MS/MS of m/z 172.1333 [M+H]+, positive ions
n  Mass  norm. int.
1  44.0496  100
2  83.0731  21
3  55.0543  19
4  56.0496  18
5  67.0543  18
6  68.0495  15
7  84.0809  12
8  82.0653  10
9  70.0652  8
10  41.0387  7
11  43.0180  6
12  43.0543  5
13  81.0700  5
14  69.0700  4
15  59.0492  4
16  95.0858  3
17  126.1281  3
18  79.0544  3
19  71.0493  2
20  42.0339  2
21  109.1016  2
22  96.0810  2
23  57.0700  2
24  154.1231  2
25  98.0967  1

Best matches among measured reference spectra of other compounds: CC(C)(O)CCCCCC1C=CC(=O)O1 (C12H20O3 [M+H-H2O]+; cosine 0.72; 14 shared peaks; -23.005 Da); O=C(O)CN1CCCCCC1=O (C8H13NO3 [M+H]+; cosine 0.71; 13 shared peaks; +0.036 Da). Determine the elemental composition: C9H17NO2. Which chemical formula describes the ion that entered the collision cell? C9H18NO2+. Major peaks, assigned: 83.0731 C5H9N+; 55.0543 C4H7+; 44.0496 C2H6N+. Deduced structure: CC(C)(C(=O)O)C1CCCNC1. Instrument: Orbitrap ID-X. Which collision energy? NCE 60%.
